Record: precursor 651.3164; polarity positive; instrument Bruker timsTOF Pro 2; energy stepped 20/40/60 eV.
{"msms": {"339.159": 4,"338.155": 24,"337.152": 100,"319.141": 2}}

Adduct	[2M+Na]+
Formula	C18H22N2O3
Rdbe	9
